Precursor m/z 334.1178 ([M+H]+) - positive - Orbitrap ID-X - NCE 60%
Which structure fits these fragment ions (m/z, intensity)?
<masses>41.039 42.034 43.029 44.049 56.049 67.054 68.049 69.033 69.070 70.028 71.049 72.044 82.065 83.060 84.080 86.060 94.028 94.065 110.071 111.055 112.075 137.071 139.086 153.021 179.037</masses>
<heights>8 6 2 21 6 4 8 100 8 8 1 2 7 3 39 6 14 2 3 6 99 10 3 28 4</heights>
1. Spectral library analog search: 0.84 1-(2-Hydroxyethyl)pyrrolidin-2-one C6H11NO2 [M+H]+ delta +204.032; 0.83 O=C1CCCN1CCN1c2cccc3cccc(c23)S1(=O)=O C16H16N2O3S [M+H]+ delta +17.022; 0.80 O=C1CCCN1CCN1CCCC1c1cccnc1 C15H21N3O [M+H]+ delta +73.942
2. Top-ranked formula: C14H16ClN7O
3. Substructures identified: amide; benzene ring; imidazole; aryl chloride
4. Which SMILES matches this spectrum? O=C(CCCn1cnnn1)NCCn1cnc2cc(Cl)ccc21
